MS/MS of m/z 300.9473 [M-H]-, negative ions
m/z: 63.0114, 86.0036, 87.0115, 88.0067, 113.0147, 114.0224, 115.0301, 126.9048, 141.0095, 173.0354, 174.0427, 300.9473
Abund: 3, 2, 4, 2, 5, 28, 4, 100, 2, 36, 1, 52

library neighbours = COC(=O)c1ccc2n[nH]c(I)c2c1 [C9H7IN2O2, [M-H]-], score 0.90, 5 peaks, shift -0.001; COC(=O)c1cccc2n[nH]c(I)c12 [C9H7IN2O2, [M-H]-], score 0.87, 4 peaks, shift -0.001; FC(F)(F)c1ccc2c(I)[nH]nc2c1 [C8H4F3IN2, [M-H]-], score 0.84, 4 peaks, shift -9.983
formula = C9H7IN2O2
neutral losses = HI (hydrogen iodide) to 173.0354
smiles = COC(=O)c1ccc2c(I)[nH]nc2c1
instrument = Orbitrap ID-X, MSn scans merged into one pseudo-MS2
collision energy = stepped or merged NCE 20/40/45/60
